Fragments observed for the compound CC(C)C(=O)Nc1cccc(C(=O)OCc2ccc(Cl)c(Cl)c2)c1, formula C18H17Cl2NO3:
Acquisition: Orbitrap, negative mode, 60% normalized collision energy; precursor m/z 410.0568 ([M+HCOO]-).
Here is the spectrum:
strong (>30%): 92.050 [C6H6N-] 122.024 161.084 [C10H11NO-] 162.019 [C8H4NO3-]
medium (5-30%): 44.998 [CHO2-] 118.029 [C7H4NO-] 164.071 [C9H10NO2-] 190.086 [C11H12NO2-]
